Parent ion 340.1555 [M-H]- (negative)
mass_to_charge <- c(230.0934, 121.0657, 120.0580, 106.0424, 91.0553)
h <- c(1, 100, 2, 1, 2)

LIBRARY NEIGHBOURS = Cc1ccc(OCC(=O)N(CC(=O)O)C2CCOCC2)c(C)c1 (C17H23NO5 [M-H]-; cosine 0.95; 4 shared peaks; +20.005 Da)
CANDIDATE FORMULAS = C20H23NO4 (+0.2 ppm), C12H25ClFN5O3 (-0.6 ppm), C14H29Cl2N3O2 (-2.7 ppm), C13H20F5N5 (-3.3 ppm), C15H32ClNOS2 (+4.1 ppm); 20 CHNOPSFCl formulas within 5 ppm
FORMULA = C20H23NO4
FRAGMENTS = 121.0657 C8H9O-
SMILES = COC(=O)c1cccc(NC(=O)CCCOc2ccc(C)cc2C)c1
NAME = methyl 3-{[4-(2,4-dimethylphenoxy)butanoyl]amino}benzoate
INSTRUMENT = Orbitrap ID-X, MSn scans merged into one pseudo-MS2
COLLISION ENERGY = NCE 15/20/40/60 merged
